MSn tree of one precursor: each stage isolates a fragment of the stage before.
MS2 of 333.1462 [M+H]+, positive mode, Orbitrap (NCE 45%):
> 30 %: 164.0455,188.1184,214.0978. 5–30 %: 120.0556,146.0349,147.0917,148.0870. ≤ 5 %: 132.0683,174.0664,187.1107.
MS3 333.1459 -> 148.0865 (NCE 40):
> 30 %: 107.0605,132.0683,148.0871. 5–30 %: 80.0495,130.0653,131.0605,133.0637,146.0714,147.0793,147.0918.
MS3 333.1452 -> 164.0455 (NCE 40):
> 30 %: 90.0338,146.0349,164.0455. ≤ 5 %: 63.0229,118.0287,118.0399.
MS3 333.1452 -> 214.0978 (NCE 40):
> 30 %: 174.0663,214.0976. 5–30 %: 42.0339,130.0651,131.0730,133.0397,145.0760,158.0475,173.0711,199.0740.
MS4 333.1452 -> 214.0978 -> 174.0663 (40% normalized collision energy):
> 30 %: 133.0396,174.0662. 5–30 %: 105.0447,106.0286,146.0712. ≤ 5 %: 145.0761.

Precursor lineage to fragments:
C18H17N6O+ -(C6H5N3)-> C12H12N3O+ -(C3H4)-> C9H8N3O+
Provide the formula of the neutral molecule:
C18H16N6O
2D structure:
n1[nH]c(C(=O)Nc2ccc(-n3nc(C)cc3C)cc2)c2cccnc12
